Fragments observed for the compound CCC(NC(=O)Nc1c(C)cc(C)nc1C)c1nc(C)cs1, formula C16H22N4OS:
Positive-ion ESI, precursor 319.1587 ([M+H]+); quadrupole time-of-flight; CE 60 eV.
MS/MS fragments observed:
77.0384  2
79.0552  3
81.0579  2
91.0546  3
92.0495  2
93.0583  2
94.0659  5
100.0211  2
112.0213  3
117.0569  3
118.0664  4
119.0618  4
121.0889  3
133.0758  4
135.0927  48
147.0556  3
162.0791  3
163.0876  100
